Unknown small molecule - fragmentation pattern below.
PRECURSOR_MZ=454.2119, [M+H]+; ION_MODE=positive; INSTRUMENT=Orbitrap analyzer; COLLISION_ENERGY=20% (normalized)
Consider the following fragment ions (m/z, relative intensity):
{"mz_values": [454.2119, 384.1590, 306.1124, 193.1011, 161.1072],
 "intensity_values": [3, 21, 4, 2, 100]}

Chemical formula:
C28H27N3O3
Canonical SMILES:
CCOc1ccc(N2C(=O)C3C(c4ccccc4)N4CCCN4C3(c3ccccc3)C2=O)cc1
